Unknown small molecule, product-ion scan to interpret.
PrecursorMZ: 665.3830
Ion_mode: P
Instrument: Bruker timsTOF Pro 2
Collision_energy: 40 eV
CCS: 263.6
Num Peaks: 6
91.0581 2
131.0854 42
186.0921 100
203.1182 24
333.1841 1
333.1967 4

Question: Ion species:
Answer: [2M+H]+
Question: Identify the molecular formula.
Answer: C22H24N2O
Question: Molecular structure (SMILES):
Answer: O=C(CCCc1c[nH]c2ccccc12)NC1CCCc2ccccc21
